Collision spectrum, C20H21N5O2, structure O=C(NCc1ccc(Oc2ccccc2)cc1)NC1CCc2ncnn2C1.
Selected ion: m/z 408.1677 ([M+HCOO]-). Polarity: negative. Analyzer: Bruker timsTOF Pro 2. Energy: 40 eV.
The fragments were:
81.0330; 3 | 96.0565; 5 | 120.0564; 7 | 137.0832; 100 | 163.0632; 9 | 224.0715; 6 | 241.0992; 5 | 362.1612; 10
CCS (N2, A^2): 207.7
